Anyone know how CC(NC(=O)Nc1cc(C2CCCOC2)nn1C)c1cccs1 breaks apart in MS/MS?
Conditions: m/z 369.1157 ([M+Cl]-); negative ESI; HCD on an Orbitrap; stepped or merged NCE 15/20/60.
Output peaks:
peakList <- data.frame(m_z = c(333.139, 180.114, 369.115, 165.091, 178.099),
  RelativeIntensity = c(999, 662, 401, 381, 64))
